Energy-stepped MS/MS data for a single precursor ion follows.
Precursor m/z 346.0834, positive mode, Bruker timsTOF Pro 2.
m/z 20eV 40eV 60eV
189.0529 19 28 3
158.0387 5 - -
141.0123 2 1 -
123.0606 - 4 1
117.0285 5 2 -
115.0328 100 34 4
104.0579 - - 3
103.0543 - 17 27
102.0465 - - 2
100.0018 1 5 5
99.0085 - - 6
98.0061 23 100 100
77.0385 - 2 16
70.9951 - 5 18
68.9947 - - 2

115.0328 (C4H7N2S+) rules the low-energy spectrum, and 98.0061 (C4H4NS+) rules the high-energy one.
adduct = [M+H]+
formula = C14H14F3N3O2S
smiles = CC(NC(=O)NCc1cscn1)c1ccc(OC(F)(F)F)cc1
